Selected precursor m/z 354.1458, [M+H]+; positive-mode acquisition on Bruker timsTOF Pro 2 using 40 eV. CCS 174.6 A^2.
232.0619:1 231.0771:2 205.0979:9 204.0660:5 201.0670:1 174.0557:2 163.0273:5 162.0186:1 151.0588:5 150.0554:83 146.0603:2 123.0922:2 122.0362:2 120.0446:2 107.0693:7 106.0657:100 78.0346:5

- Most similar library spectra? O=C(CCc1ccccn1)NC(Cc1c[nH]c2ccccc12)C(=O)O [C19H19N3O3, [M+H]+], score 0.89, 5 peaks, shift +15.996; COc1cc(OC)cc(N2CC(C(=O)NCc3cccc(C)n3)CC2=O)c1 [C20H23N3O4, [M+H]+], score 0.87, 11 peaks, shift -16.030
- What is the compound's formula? C19H19N3O4
- Which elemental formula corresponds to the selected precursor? C19H20N3O4+
- Output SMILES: CC(NC(=O)C1CC(=O)N(c2ccc3c(c2)OCO3)C1)c1ccccn1
